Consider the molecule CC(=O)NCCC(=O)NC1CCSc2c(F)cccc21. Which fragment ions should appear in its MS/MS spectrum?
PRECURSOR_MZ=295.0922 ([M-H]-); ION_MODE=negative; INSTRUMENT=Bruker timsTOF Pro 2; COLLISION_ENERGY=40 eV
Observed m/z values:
|m/z|INTENSITY|
|---|---|
|208.023|25|
|196.024|69|
|182.045|225|
|154.013|1000|
|151.998|165|
|127.002|336|
CCS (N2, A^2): 168.1
